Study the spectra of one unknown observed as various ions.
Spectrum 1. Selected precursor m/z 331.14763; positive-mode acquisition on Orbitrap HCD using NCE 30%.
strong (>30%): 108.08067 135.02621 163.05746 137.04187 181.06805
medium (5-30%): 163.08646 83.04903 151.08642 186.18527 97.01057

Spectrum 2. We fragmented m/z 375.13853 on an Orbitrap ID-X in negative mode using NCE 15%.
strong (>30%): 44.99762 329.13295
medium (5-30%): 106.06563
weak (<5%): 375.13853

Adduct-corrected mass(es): 330.1404 from 331.14763 as [M+H]+, 330.1403 from 375.13853 as [M+HCOO]-.
Suggest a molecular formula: C18H22N2O2S. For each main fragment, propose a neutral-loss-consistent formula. from the [M+HCOO]- precursor, 329.13295 C18H21N2O2S-; 106.06563 C7H8N-. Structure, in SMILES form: Cc1ccccc1NC(=O)NCC1(c2cccs2)CCOCC1.
